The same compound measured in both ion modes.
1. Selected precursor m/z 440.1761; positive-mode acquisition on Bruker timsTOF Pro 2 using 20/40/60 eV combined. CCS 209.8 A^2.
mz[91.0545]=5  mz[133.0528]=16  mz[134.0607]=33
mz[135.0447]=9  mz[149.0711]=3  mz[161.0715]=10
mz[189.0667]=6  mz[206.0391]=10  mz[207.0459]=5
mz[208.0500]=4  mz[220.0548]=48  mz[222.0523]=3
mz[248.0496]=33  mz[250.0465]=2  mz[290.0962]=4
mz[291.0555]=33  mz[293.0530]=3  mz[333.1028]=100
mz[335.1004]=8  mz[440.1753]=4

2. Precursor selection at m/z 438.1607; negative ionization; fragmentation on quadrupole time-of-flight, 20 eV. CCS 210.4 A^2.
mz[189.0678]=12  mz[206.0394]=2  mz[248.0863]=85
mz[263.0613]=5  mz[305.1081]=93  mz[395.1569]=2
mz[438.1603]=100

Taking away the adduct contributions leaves 439.1688 from 440.1761 as [M+H]+; 439.1680 from 438.1607 as [M-H]-.
1. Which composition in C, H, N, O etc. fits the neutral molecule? C22H25N5O3S
2. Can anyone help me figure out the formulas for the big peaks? from the [M+H]+ precursor, 333.1028 C15H17N4O3S+; 220.0548 C10H10N3OS+; 206.0391 C9H8N3OS+; 161.0715 C9H9N2O+; 134.0607 C8H8NO+
3. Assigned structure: COc1ccc(-c2nnc(SCC(=O)NC(=O)NCc3ccccc3)n2C(C)C)cc1
4. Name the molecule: 1-benzyl-3-(2-{[5-(4-methoxyphenyl)-4-(propan-2-yl)-4H-1,2,4-triazol-3-yl]sulfanyl}acetyl)urea
